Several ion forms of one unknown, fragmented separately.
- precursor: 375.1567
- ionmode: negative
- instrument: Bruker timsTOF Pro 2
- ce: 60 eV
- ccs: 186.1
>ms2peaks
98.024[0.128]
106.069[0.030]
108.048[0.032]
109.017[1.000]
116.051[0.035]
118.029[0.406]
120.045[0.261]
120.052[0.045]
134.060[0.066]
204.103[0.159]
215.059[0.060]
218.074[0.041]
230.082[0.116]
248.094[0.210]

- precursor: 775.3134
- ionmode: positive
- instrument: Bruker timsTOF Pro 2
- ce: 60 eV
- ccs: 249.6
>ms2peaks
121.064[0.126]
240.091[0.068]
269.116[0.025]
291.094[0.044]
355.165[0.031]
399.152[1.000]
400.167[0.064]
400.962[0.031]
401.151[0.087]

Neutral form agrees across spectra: 376.1640 from 375.1567 as [M-H]-; 376.1621 from 775.3134 as [2M+Na]+.
formula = C19H24N2O6
fragments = from the [M-H]- precursor, 204.103 C12H14NO2-, 120.045 C7H6NO-, 118.029 C7H4NO-, 109.017 C5H3NO2-, 98.024 C4H4NO2-
smiles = COc1ccc(CN2CC(C(=O)N3CCOC(CC(=O)O)C3)CC2=O)cc1
